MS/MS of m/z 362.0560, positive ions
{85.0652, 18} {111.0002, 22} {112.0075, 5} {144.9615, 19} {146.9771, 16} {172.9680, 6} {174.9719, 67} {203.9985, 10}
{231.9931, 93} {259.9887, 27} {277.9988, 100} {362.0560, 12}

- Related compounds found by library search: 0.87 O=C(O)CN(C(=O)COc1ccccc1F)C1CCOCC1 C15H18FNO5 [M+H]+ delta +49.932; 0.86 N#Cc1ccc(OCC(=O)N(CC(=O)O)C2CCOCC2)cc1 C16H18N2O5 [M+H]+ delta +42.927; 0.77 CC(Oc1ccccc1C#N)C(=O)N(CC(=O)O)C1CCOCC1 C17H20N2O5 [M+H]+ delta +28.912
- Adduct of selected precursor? [M+H]+
- Neutral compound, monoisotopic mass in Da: 361.0484
- Which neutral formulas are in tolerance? C22H7N3O3 (0.0 ppm), C15H17Cl2NO5 (+1.0 ppm), C11H17F2NO6S2 (+6.1 ppm), C10H13F2NO11 (+8.5 ppm); 132 CHNOPSFCl formulas within 10 ppm
- Molecular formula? C15H17Cl2NO5
- Can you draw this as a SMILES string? O=C(O)CN(C(=O)COc1ccc(Cl)cc1Cl)C1CCOCC1
- Proposed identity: 2-[2-(2,4-dichlorophenoxy)-N-(oxan-4-yl)acetamido]acetic acid
- Which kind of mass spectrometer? Bruker timsTOF Pro 2
- Energy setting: stepped 20/40/60 eV
- Collision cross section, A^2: 182.6
